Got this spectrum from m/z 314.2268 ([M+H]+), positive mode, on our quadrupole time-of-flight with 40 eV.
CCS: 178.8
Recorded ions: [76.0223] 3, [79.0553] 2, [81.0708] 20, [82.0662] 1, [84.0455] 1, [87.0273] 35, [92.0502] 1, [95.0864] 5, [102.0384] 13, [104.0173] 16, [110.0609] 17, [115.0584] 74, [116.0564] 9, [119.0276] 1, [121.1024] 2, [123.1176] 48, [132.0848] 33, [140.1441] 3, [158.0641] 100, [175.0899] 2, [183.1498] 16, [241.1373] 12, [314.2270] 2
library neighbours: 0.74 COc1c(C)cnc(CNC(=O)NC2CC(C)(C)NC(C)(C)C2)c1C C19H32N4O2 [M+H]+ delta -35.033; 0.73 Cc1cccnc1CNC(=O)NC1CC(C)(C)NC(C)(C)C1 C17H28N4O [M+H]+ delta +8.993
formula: C16H31N3OS
smiles: CC1SCCN(C(=O)NC2CC(C)(C)NC(C)(C)C2)C1C
name: 2,3-dimethyl-N-(2,2,6,6-tetramethylpiperidin-4-yl)thiomorpholine-4-carboxamide
